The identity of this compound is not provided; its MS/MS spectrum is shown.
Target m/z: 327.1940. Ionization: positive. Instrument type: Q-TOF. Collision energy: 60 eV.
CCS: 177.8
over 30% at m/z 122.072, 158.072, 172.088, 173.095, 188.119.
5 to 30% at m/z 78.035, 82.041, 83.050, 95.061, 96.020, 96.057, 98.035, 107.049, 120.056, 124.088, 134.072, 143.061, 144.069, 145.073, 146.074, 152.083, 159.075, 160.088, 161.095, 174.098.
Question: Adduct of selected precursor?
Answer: [M+H]+
Question: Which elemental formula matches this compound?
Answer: C17H22N6O
Question: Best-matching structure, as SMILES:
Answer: CC(C)(C)c1ccc(C#N)c(NCC2CCOC2c2ncn[nH]2)n1
